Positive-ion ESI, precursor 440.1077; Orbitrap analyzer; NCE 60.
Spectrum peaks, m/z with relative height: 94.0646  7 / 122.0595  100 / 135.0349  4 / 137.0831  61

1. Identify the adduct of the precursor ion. [M+H]+
2. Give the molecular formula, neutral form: C22H18FN3O4S
3. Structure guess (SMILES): COc1ccc(C)cc1NS(=O)(=O)c1ccccc1-c1nc(-c2ccc(F)cc2)no1
4. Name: 2-[3-(4-FLUOROPHENYL)-1,2,4-OXADIAZOL-5-YL]-N-(2-METHOXY-5-METHYLPHENYL)BENZENE-1-SULFONAMIDE
